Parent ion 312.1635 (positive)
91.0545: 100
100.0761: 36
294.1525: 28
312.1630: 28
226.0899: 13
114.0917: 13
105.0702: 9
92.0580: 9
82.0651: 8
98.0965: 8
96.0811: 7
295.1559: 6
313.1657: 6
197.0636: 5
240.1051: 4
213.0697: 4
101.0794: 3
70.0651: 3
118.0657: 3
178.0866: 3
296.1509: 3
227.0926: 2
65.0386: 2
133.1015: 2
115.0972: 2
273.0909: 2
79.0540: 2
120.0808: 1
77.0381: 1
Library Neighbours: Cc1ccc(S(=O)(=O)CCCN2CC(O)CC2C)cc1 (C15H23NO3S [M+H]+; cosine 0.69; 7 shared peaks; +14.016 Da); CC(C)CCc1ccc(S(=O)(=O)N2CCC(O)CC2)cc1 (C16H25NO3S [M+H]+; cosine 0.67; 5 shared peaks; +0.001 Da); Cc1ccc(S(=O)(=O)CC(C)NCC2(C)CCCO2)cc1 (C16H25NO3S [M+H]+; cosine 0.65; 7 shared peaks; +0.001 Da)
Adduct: [M+H]+
Candidate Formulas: C16H25NO3S (+2.3 ppm), C10H26N5O2PS (+5.6 ppm), C9H19F6N5 (+5.7 ppm), C9H22FN7O2S (+7.2 ppm), C8H22ClN9O2 (-7.3 ppm); 23 CHNOPSFCl formulas within 10 ppm
Formula: C16H25NO3S
Fragments: 294.1525 C16H24NO2S+; 226.0899 C11H16NO2S+; 100.0761 C5H10NO+
Rdbe: 5
Groups: alcohol, sulfonamide, benzene ring, piperidine
Smiles: CC1CC(O)CCN1S(=O)(=O)c1ccccc1C(C)(C)C
Instrument: Bruker timsTOF Pro 2
Collision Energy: 20/40/60 eV combined
Ccs: 166.6
